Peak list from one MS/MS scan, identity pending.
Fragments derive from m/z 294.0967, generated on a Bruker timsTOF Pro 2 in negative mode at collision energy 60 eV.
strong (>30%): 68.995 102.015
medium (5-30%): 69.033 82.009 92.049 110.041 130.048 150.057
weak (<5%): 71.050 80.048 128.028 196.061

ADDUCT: [M-H]-
FRAGMENTS: 102.015 C4H2F2N-, 69.033 C4H5O-, 68.995 CF3-
FORMULA: C12H16F3NO4
GROUPS: carboxylic acid, carbamate, piperidine, trifluoromethyl
SMILES: O=C(O)C1CC(C(F)(F)F)CCN1C(=O)OCC1CC1
